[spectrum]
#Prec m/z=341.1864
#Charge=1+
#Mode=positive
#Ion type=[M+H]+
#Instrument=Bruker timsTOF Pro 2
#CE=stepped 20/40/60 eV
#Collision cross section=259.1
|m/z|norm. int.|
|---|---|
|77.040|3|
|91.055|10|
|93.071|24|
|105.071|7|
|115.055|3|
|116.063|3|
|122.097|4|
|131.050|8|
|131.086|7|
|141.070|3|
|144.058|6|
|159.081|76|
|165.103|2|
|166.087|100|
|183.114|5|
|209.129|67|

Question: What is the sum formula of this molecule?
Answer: C20H24N2O3
Question: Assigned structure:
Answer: Cc1c(C(C)NC(=O)N2CC3CC4CC3C2C4O)oc2ccccc12
